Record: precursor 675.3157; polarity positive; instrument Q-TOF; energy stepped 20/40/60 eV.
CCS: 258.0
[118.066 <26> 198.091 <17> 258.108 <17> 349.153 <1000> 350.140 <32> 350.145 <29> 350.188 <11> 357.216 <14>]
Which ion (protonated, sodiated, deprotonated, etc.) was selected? [2M+Na]+. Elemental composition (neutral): C19H22N2O3. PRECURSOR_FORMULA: C38H44N4NaO6+. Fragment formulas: 349.153 C19H22N2NaO3+. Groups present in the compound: ester, amide, methoxy, benzene ring, pyridine. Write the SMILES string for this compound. COC(=O)CCN(C(=O)c1ccc(C)nc1C)c1ccccc1C. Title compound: methyl 3-[1-(2,6-dimethylpyridin-3-yl)-N-(2-methylphenyl)formamido]propanoate.
